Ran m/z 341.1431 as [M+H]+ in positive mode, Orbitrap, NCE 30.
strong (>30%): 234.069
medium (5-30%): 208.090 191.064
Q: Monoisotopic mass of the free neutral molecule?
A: 340.1358
Q: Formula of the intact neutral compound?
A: C18H20N4OS
Q: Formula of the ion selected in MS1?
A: C18H21N4OS+
Q: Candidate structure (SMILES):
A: Cc1ccccc1NC(=O)NCCc1nc(-c2cccs2)cn1C
